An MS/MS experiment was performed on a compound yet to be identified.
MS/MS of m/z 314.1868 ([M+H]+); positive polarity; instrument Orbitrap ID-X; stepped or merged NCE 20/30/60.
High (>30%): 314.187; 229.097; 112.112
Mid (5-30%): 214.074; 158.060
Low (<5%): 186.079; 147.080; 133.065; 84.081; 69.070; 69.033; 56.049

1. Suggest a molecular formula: C18H23N3O2
2. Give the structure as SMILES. COc1ccc(-c2cc(=O)n(CCN3CCCCC3)cn2)cc1
